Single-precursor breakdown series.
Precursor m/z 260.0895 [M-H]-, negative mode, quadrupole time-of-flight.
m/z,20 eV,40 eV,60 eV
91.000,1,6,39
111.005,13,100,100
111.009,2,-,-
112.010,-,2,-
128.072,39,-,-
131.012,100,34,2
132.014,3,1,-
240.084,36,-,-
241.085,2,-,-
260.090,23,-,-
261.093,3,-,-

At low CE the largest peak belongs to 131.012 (C6H2F3-); by high CE, 111.005 (C6HF2-) is largest.
Fragments: 240.084 C12H12F2NO2-; 131.012 C6H2F3-; 128.072 C6H10NO2-; 111.005 C6HF2-
Formula: C12H14F3NO2
Smiles: CCC(C)(CO)NC(=O)c1cc(F)c(F)cc1F
Name: 2,4,5-trifluoro-N-(1-hydroxy-2-methylbutan-2-yl)benzamide
